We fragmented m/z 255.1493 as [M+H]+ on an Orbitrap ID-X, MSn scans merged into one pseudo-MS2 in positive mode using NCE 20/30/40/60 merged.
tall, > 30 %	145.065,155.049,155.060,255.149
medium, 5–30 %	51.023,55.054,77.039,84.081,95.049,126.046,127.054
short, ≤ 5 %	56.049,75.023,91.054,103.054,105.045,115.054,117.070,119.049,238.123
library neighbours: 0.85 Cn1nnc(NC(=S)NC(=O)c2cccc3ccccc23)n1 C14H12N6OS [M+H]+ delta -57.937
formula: C16H18N2O
groups: amide; secondary amine; benzene ring; piperidine
smiles: O=C(NC1CCNCC1)c1ccc2ccccc2c1
